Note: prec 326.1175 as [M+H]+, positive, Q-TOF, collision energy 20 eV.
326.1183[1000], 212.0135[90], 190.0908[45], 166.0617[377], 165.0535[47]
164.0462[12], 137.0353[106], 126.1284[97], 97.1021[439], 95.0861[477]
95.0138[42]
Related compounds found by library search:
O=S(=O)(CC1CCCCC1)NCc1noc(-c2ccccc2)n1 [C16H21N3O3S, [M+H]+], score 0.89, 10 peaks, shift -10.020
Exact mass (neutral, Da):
325.1096
Possible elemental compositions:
C7H16F5N7S (-1.8 ppm), C14H19N3O4S (+1.8 ppm), C10H19N3O9 (-5.9 ppm), C10H12F5N7 (+8.6 ppm); 55 CHNOPSFCl formulas within 10 ppm
MolecularFormula:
C14H19N3O4S
Top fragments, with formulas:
212.0135 C7H6N3O3S+, 166.0617 C7H8N3O2+, 137.0353 C6H5N2O2+, 97.1021 C7H13+, 95.0861 C7H11+
Tentative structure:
O=S(=O)(CC1CCCCC1)NCc1noc(-c2ccco2)n1
